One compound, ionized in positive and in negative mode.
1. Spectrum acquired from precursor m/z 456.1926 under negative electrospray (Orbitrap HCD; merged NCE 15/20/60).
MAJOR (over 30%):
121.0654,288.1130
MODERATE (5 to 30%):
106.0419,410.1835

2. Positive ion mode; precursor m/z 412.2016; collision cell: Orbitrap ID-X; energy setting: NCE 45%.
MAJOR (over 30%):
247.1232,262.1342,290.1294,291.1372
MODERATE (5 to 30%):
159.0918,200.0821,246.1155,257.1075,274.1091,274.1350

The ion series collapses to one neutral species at 411.1944 from 456.1926 as [M+HCOO]-, 411.1943 from 412.2016 as [M+H]+.
Q: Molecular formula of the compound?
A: C26H25N3O2
Q: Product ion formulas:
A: from the [M+H]+ precursor, 290.1294 C18H16N3O+, 262.1342 C17H16N3+, 247.1232 C17H15N2+, 200.0821 C11H10N3O+, 159.0918 C10H11N2+
Q: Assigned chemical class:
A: Organoheterocyclic compounds > Quinolines and derivatives > Aminoquinolines and derivatives
Q: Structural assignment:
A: c1(CC)ccc(OCc2ccccc2C(=O)Nc2ccc3nc(C)cc(N)c3c2)cc1
